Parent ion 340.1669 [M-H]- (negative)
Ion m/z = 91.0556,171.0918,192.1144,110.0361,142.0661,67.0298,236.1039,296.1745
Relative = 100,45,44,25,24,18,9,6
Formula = C19H23N3O3
Smiles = CC1CCC(C(=O)O)CN1C(=O)c1ccn(CCc2ccccc2)n1
Instrument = Bruker timsTOF Pro 2
Collision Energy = 40 eV
Ccs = 185.4
